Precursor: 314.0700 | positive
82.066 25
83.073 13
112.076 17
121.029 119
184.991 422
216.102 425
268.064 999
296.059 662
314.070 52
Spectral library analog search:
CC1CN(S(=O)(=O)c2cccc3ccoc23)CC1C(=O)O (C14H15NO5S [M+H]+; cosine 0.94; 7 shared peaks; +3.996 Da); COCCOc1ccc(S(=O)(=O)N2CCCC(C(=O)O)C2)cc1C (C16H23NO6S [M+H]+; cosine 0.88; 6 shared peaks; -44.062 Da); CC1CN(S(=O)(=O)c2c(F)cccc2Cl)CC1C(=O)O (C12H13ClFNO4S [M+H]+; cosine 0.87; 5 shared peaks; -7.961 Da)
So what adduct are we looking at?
[M+H]+
Assigned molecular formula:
C13H15NO6S
Elemental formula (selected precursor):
C13H16NO6S+
Note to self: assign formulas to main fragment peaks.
296.059 C13H14NO5S+, 268.064 C12H14NO4S+, 184.991 C7H5O4S+
SMILES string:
CC1CN(S(=O)(=O)c2cccc3c2OCO3)CC1C(=O)O
Identified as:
rac-(3R,4R)-1-(1,3-dioxaindane-4-sulfonyl)-4-methylpyrrolidine-3-carboxylic acid
Instrument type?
Bruker timsTOF Pro 2
CE:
20 eV
CCS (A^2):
161.3
